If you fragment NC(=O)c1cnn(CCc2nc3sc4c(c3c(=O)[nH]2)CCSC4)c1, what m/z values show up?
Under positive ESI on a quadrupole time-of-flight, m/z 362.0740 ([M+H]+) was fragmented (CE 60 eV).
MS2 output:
#m/z | RelativeIntensity
97.0108 | 8
124.0215 | 3
125.0053 | 11
152.0167 | 100
154.0093 | 4
164.0169 | 3
205.0438 | 20
251.0295 | 6
